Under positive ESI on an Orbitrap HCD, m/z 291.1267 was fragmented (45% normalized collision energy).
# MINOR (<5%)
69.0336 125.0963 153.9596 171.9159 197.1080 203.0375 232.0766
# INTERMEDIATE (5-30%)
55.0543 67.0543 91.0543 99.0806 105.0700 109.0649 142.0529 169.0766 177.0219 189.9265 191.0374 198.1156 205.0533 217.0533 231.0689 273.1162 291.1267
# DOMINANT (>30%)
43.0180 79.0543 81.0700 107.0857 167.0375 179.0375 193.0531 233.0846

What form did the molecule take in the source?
[M+H]+
What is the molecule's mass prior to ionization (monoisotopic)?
290.1186
Which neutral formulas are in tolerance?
C13H20ClFN2O2 (-1.1 ppm), C8H21Cl2FN6 (+1.9 ppm), C8H17F3N4O4 (-2.6 ppm), C16H19ClN2O (+2.9 ppm), C15H19N2O2P (+3.5 ppm); 15 CHNOPSFCl formulas within 5 ppm
Which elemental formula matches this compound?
C16H19ClN2O
Assign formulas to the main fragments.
233.0846 C13H14ClN2+; 193.0531 C10H10ClN2+; 179.0375 C9H8ClN2+; 167.0375 C8H8ClN2+; 107.0857 C8H11+; 81.0700 C6H9+; 79.0543 C6H7+; 43.0180 C2H3O+
Structure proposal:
Cc1c(N2C3CCC2CC(C)(O)C3)ccc(C#N)c1Cl
